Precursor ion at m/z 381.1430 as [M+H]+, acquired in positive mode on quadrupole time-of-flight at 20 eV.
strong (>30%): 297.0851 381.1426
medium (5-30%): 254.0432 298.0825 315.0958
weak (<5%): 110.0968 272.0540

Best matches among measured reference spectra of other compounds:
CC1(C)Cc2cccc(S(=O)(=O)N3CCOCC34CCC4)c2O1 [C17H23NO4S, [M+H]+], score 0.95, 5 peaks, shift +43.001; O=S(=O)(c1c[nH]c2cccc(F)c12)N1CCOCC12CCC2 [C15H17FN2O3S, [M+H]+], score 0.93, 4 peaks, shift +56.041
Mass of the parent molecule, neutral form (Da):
380.1348
Determine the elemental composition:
C19H19F3N2O3
Write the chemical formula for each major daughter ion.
315.0958 C14H14F3N2O3+; 297.0851 C14H12F3N2O2+; 254.0432 C12H7F3NO2+
Which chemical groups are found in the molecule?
amide; benzene ring; morpholine; trifluoromethyl
Compound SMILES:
C12(CCC1)CN(C(=O)c1nc(-c3cccc(C(F)(F)F)c3)oc1C)CCO2
